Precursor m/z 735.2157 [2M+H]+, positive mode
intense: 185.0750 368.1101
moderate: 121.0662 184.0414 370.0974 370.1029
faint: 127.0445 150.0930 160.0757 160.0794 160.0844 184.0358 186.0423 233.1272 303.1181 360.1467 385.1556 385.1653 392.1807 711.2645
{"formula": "C16H21N3O3S2", "name": "2-ethyl-N,4-dimethyl-N-[1-(4-sulfamoylphenyl)ethyl]-1,3-thiazole-5-carboxamide", "smiles": "CCc1nc(C)c(C(=O)N(C)C(C)c2ccc(S(N)(=O)=O)cc2)s1", "instrument": "Bruker timsTOF Pro 2", "collision_energy": "20/40/60 eV combined"}
